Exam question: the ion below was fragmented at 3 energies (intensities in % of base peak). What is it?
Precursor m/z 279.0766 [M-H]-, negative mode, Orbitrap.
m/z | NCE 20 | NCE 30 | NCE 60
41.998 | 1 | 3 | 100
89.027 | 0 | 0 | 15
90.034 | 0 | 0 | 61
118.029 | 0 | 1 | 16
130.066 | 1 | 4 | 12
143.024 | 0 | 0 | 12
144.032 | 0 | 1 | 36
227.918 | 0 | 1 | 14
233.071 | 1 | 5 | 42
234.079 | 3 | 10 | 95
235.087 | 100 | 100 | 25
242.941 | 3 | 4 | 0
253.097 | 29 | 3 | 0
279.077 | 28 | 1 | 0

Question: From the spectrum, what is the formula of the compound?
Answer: C16H12N2O3
Question: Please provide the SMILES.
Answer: Cc1ccc(-c2noc(-c3ccc(C(=O)O)cc3)n2)cc1
